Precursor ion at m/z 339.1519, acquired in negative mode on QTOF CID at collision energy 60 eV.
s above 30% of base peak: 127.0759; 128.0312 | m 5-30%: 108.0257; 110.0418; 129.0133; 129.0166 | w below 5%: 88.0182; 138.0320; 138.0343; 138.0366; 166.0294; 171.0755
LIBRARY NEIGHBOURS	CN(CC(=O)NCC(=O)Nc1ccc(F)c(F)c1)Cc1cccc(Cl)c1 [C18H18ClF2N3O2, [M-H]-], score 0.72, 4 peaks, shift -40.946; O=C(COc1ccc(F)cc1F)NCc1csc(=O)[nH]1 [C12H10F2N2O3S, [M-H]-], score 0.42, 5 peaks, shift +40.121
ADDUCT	[M-H]-
FORMULA	C17H22F2N2O3
FRAGMENTS	138.0366 C7H5FNO-, 129.0166 C6H3F2O-
SMILES	O=C(NCCNC(=O)COc1cc(F)ccc1F)C1CCCCC1
